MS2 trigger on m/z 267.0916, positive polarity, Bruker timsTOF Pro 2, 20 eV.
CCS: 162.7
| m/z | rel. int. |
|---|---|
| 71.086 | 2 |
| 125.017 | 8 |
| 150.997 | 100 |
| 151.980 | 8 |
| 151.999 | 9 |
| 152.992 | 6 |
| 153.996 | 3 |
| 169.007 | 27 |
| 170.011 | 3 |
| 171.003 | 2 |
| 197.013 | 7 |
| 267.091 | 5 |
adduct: [M+H]+
neutral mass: 266.0837
precursor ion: C11H15N4O2S+
fragments: 197.013 C6H5N4O2S+
formula: C11H14N4O2S
rdbe: 7
groups: ester; thiophene
smiles: CC(C)(C)COC(=O)c1sccc1-n1cnnn1
